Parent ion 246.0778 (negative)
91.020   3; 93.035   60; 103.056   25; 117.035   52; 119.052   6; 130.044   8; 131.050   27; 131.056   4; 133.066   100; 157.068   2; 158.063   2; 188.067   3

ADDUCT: [M-H]-
FORMULA: C13H13NO4
PRECURSOR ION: C13H12NO4-
GROUPS: carboxylic acid, amide, benzene ring, furan
SMILES: c1(C)c(C(=O)NC(C)C(=O)O)oc2ccccc12
INSTRUMENT: Bruker timsTOF Pro 2
COLLISION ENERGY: 60 eV
CCS: 163.3
